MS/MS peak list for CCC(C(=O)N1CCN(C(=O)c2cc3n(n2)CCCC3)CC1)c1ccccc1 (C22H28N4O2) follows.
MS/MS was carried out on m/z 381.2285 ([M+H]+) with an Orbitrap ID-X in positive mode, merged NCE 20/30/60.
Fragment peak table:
mz 91.0539 h 35 ann C7H7+
mz 119.0853 h 10 ann C9H11+
mz 149.0706 h 64 ann C8H9N2O+
mz 167.0813 h 55
mz 192.1129 h 6 ann C10H14N3O+
mz 235.1553 h 100 ann C12H19N4O+
mz 381.2285 h 50 ann C22H29N4O2+
